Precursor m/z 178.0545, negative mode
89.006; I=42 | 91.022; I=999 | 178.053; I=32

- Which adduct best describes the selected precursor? [M-H]-
- Possible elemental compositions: C4H7F2N5O (-0.5 ppm), C6H13NO3S (+0.9 ppm), C6H11ClFN3 (-4.3 ppm)
- Candidate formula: C6H13NO3S
- Give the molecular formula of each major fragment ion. 91.022 C3H7OS-
- Determine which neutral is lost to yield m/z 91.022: C3H5NO2
- Which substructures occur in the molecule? carboxylic acid; alcohol; primary amine; thioether
- What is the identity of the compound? Fudosteine
- Compound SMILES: NC(CSCCCO)C(=O)O
- Instrument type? Orbitrap ID-X
- Collision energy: NCE 20%
